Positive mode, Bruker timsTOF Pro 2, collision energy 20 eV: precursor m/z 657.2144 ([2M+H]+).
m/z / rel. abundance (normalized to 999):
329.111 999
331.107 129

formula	C13H20N4O2S2
